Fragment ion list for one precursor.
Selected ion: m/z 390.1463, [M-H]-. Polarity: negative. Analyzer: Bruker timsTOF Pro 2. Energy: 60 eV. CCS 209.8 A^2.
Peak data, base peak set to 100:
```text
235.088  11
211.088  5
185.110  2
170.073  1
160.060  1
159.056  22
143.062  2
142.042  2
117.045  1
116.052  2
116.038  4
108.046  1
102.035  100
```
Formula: C22H21N3O4
Smiles: Cc1ccc(-c2nnc(-c3ccc(C(=O)N4CCCCC4C(=O)O)cc3)o2)cc1
